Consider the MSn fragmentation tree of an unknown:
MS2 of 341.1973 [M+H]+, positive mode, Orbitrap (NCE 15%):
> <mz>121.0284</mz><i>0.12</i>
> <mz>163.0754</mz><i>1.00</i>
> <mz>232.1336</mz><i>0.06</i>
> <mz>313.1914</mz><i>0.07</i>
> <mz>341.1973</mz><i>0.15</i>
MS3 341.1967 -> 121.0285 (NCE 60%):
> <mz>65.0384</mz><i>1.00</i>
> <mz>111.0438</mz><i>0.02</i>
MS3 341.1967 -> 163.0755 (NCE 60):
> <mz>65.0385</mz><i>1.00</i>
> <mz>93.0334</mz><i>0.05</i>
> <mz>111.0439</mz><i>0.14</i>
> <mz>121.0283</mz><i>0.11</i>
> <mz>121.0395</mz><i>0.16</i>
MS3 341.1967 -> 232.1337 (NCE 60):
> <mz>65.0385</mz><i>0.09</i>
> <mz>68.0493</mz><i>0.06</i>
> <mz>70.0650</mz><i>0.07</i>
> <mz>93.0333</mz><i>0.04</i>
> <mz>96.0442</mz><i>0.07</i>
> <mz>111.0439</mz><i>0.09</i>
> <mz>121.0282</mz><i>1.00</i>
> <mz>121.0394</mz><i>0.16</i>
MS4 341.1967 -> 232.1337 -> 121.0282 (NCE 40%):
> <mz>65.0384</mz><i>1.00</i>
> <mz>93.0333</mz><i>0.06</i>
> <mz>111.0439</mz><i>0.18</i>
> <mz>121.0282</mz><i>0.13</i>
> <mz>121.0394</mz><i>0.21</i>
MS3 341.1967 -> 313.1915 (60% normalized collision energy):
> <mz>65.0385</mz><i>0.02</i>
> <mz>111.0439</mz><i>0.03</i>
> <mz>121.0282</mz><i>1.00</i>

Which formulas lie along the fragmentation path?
C19H25N4O2+ -(C12H20N4)-> C7H5O2+
C19H25N4O2+ -(C9H14N4)-> C10H11O2+
C19H25N4O2+ -(C5H7N3)-> C14H18NO2+ -(C7H13N)-> C7H5O2+
C19H25N4O2+ -(N2)-> C19H25N2O2+
1. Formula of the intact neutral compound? C19H24N4O2
2. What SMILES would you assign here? CC(C)Oc1ccc(C(=O)N2CCC(n3cc(C4CC4)nn3)C2)cc1
